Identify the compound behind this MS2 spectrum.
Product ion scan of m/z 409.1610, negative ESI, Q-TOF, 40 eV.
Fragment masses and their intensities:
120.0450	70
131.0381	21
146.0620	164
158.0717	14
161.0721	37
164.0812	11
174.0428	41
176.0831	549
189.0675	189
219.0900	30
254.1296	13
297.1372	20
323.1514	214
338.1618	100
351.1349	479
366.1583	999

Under [M-H]-, neutral M equals 409.1610 + 1.0073 = 410.1683 Da.
Within 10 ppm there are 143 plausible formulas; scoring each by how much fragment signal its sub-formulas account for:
C18H21F3N6O2 +1.1 ppm, 100%
C19H26N2O8 -1.6 ppm, 100%
C15H22F4N6O3 -1.6 ppm, 100%
C20H22N6O4 -4.8 ppm, 100%
On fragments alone C20H22N6O4 and C19H26N2O8 are a draw. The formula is C20H22N6O4 (-4.8 ppm, RDBE 13).
Fragment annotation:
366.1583 C19H20N5O3-, loss of isocyanic acid (CHNO)
323.1514 C18H19N4O2-, loss of C2H2N2O2
189.0675 C10H9N2O2-, loss of C10H12N4O2
176.0831 C9H10N3O-, loss of C11H11N3O3
146.0620 C9H8NO-, loss of C11H13N5O3
Suggested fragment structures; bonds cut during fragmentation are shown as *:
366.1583 *c1cnn2c1CC(CNC(=O)c1cccc(C3(C)NC(=O)NC3=O)c1)CC2
323.1514 *C(*)(C)c1cccc(C(=O)NCC2CCn3ncc(C(N)=O)c3C2)c1
189.0675 *c1cccc(C2(C)NC(=O)NC2=O)c1
176.0831 *CC1CCn2ncc(C(N)=O)c2C1
Structure: CC1(c2cccc(C(=O)NCC3CCn4ncc(C(N)=O)c4C3)c2)NC(=O)NC1=O (C20H22N6O4).
